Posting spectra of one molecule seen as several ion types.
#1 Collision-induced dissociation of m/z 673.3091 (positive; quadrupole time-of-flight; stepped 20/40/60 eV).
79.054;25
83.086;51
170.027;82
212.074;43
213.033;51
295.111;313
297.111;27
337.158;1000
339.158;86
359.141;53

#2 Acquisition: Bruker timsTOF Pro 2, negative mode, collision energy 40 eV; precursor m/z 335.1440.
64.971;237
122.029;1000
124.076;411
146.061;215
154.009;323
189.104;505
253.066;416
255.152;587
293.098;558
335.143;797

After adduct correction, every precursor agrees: 336.1509 from 673.3091 as [2M+H]+; 336.1513 from 335.1440 as [M-H]-.
1. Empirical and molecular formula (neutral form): C17H24N2O3S
2. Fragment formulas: from the [2M+H]+ precursor, 337.158 C17H25N2O3S+, 295.111 C14H19N2O3S+, 213.033 C8H9N2O3S+, 170.027 C7H8NO2S+, 83.086 C6H11+
3. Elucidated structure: CC(C)NS(=O)(=O)c1cccc(CNC(=O)CC2C=CCC2)c1
4. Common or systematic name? 2-(cyclopent-2-en-1-yl)-N-({3-[(propan-2-yl)sulfamoyl]phenyl}methyl)acetamide
